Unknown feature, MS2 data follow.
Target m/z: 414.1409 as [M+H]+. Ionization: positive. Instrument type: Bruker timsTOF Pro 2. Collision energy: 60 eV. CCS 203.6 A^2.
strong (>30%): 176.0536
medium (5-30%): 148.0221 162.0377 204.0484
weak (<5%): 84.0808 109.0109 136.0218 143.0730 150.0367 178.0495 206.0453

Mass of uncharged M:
413.1329
What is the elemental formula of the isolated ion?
C22H25ClN3OS+
Which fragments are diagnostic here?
84.0808 = tetrahydropyridinium (piperidine type)
Give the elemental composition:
C22H24ClN3OS
Structural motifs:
amide; aniline nitrogen; benzene ring; piperidine; thiazole; aryl chloride
Best-matching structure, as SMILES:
O=C(CCCc1nc2ccccc2s1)N1CCC(Nc2ccccc2Cl)CC1
